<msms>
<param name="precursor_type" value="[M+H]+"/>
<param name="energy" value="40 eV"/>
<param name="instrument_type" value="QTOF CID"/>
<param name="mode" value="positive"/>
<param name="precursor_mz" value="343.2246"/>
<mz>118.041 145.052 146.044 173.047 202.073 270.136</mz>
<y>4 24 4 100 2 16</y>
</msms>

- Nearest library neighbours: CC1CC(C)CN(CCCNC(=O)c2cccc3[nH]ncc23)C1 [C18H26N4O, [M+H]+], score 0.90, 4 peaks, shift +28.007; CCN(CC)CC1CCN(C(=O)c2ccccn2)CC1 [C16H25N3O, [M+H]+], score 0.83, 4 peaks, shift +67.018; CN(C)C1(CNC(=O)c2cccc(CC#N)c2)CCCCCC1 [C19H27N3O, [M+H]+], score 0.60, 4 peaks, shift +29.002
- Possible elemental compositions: C18H26N6O (+1.5 ppm), C15H27FN6O2 (-1.8 ppm), C22H30O3 (-6.3 ppm), C17H33F3OS (-9.1 ppm), C19H31FO4 (-9.7 ppm); 27 CHNOPSFCl formulas within 10 ppm
- Assigned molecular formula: C18H26N6O
- Annotation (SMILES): CC(C)N(C)CC1CCN(C(=O)c2ccnc(-n3cncn3)c2)CC1
